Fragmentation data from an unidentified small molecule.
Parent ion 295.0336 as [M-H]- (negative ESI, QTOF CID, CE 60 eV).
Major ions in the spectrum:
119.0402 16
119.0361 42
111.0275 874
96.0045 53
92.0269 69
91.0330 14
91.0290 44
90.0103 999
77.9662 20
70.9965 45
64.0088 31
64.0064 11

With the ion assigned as [M-H]-, the free molecule has mass 295.0336 + 1.0073 = 296.0409.
Of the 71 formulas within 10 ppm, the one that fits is C11H12N4O2S2 (+2.4 ppm, RDBE 8).
Assign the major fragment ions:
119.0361 C5H3N4-, loss of C6H8O2S2
111.0275 C6H7S-, loss of C5H4N4O2S
96.0045 C5H4S-, loss of C6H7N4O2S
92.0269 C4H2N3-, loss of C7H9NO2S2
91.0290 C5H3N2-, loss of C6H8N2O2S2
90.0103 C4N3-, loss of C7H11NO2S2
Fragment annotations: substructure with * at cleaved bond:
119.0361 *Nc1nn(C)cc1C#N
111.0275 *c1cc(C)c(C)s1
92.0269 *c1nn(*)cc1C#N
90.0103 *c1nn(*)cc1C#N
Here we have N-(4-cyano-1-methyl-1H-pyrazol-3-yl)-4,5-dimethylthiophene-2-sulfonamide, C11H12N4O2S2, whose SMILES is Cc1cc(S(=O)(=O)Nc2nn(C)cc2C#N)sc1C.
